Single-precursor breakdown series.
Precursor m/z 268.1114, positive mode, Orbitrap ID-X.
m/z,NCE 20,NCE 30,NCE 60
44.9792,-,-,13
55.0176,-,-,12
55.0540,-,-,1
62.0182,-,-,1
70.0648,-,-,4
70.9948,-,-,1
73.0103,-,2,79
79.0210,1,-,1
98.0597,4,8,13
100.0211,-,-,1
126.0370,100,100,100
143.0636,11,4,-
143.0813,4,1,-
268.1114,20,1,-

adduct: [M+H]+
formula: C12H17N3O2S
smiles: Cc1cnc(C(C)NC(=O)C2CCCC(=O)N2)s1
